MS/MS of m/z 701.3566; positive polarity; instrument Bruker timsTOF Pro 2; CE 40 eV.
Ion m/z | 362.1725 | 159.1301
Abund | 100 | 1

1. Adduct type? [2M+Na]+
2. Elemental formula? C21H25NO3
3. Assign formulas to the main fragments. 362.1725 C21H25NNaO3+
4. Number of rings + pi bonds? 10
